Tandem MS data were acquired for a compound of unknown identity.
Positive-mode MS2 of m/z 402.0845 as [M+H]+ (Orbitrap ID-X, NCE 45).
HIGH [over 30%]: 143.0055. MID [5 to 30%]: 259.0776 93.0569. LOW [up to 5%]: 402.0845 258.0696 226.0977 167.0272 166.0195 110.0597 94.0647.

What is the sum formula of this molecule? C20H17ClFN3OS. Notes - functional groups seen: thioether; benzene ring; pyridine; pyrimidine; aryl fluoride; aryl chloride. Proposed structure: O=c1nc(SCc2c(F)cccc2Cl)c2c(n1Cc1ccccn1)CCC2.
